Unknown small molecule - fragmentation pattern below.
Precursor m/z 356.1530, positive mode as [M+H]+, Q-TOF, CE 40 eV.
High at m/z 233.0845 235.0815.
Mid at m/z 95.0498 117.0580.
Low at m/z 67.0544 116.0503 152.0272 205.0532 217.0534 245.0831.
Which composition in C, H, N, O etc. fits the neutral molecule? C20H22ClN3O. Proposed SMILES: CC(C)C#CC(=O)N1CC(C)(C)C1c1nccn1-c1cccc(Cl)c1.
